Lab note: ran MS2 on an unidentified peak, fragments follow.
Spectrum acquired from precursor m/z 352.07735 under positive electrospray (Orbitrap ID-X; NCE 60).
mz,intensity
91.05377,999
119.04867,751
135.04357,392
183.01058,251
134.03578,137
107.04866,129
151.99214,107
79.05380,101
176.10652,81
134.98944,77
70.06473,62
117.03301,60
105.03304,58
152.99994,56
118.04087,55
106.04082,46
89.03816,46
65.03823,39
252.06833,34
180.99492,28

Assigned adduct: [M+H]+. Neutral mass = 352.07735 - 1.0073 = 351.0701 Da.
Within 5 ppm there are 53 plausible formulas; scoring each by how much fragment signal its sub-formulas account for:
C12H15F2N3O5S +0.1 ppm, 100%
C9H18N7O2PS2 -0.1 ppm, 100%
C15H17N3O3S2 -3.0 ppm, 100%
Tie-break: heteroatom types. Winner C15H17N3O3S2 (-3.0 ppm, RDBE 9); runner-up C12H15F2N3O5S needs more element kinds.
Annotated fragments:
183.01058 C8H7O3S+, loss of C7H11N3S
134.98944 C7H3OS+, loss of C8H15N3O2S
119.04867 C8H7O+, loss of C7H11N3O2S2
91.05377 C7H7+, loss of C8H11N3O3S2
70.06473 C4H8N+, loss of C11H10N2O3S2; pyrrolinium (proline/pyrrolidine immonium)
Structural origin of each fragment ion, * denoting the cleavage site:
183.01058 *C(=O)c1ccc(C)c(S(*)(=O)=O)c1
119.04867 *C(=O)c1ccc(C)c(*)c1
91.05377 *c1ccc(C)c(*)c1
70.06473 *N1CCCC1
Result: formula C15H17N3O3S2, SMILES Cc1ccc(C(=O)Nc2nccs2)cc1S(=O)(=O)N1CCCC1
